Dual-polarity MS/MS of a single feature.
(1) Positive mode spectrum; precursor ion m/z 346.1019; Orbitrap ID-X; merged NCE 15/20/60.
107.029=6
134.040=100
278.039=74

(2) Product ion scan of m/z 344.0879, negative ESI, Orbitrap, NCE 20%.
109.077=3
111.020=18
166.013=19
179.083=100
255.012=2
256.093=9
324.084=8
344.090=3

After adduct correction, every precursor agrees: 345.0946 from 346.1019 as [M+H]+, 345.0952 from 344.0879 as [M-H]-.
Question: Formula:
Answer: C17H16FN3O2S
Question: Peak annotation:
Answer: from the [M-H]- precursor, 179.083 C9H11N2O2-, 166.013 C8H5FNS-, 111.020 C4H3N2O2-, 109.077 C6H9N2-
Question: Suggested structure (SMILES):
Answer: N#Cc1ccc(F)c(CSc2nc(O)cc(=O)n2C2CCCC2)c1
